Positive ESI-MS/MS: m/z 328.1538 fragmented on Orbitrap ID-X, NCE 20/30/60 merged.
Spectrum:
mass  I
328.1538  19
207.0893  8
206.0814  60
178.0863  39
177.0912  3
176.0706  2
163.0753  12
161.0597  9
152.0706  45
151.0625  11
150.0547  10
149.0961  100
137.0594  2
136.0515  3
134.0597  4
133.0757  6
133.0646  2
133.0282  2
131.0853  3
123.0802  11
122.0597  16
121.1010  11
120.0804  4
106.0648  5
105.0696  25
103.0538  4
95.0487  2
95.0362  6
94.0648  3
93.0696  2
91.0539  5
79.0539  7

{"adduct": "[M+H]+", "neutral_mass": "327.1471", "precursor_ion": "C19H22NO4+", "fragments": "206.0814 C11H12NO3+, 178.0863 C10H12NO2+, 152.0706 C8H10NO2+, 149.0961 C10H13O+, 105.0696 C8H9+", "formula": "C19H21NO4", "rdbe": "10", "groups": "amide, benzene ring", "smiles": "Cc1cc(C)cc(OC(C)C(=O)Nc2ccc3c(c2)OCCO3)c1"}
